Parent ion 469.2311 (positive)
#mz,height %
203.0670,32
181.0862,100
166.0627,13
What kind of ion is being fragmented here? [M+H]+
Formula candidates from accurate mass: C16H33ClF4N6O3 (-0.1 ppm), C27H30F2N2O3 (+2.9 ppm), C20H33FN8S2 (-3.3 ppm), C25H32F4N2S (+3.4 ppm); 91 CHNOPSFCl formulas within 5 ppm
Candidate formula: C27H30F2N2O3
Major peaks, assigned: 203.0670 C13H9F2+, 181.0862 C10H13O3+, 166.0627 C9H10O3+
What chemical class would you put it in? Benzene and substituted derivatives / Diphenylmethanes
Which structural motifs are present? methoxy; tertiary amine; benzene ring; piperazine; aryl fluoride
Structure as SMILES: c1(OC)c(CN2CCN(C(c3ccc(F)cc3)c3ccc(F)cc3)CC2)ccc(OC)c1OC
Compound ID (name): lomerizine
MS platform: Orbitrap ID-X
CE: 30% (normalized)
